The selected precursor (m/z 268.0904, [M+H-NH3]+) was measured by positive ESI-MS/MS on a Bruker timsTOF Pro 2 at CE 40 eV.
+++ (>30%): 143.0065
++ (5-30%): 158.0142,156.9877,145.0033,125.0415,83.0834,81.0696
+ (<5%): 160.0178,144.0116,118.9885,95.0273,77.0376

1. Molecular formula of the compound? C14H18ClFN2O
2. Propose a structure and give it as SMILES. NC(=O)C1CCCCC1NCc1ccc(Cl)cc1F
